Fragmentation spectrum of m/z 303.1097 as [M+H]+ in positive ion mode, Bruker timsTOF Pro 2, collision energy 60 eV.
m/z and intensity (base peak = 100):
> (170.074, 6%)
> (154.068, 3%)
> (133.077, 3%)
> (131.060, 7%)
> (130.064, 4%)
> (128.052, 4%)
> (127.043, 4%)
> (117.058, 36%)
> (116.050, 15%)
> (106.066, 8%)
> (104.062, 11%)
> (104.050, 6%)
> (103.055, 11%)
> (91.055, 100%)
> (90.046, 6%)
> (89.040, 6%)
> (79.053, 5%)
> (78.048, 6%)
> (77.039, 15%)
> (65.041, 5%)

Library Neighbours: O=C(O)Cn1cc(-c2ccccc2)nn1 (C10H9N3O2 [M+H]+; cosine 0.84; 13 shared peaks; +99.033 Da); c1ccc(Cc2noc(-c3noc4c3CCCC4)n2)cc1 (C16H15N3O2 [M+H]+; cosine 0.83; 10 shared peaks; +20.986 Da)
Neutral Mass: 302.1015
Candidate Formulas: C14H14N4O4 (+3.0 ppm), C11H20F2O5S (+8.2 ppm), C16H18ClF3 (-8.2 ppm); 49 CHNOPSFCl formulas within 10 ppm
Formula: C14H14N4O4
Smiles: COCc1nn(Cc2nc(Cc3ccccc3)no2)c(=O)o1
